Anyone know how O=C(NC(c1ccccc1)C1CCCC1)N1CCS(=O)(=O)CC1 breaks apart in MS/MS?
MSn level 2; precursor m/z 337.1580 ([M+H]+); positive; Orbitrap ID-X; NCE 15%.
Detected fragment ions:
81.070   6 | 91.054   10 | 136.043   28 | 159.117   100 | 179.049   7 | 337.159   8
